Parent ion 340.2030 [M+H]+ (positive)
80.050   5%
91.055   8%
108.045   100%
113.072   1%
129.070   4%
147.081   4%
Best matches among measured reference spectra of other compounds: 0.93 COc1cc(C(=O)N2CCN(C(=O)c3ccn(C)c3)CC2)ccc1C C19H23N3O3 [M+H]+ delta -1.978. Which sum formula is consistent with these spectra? C20H25N3O2. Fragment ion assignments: 147.081 C10H11O+; 129.070 C10H9+; 108.045 C6H6NO+; 91.055 C7H7+; 80.050 C5H6N+. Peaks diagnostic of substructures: 91.055 = benzyl/tropylium. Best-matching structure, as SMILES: Cn1cccc1C(=O)N1CCN(C(=O)CCCc2ccccc2)CC1. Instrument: Bruker timsTOF Pro 2. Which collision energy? 40 eV. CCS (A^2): 185.0.
